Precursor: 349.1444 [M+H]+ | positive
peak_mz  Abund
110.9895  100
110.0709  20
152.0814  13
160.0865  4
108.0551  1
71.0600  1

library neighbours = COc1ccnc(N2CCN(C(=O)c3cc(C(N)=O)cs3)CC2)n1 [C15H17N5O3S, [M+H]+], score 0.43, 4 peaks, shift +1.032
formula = C15H20N6O2S
fragments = 110.9895 C5H3OS+
rdbe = 9
smiles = O1CCN(c2nc(CNC(=O)c3ccsc3)nc(N(C)C)n2)CC1
instrument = Orbitrap ID-X
collision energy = NCE 60
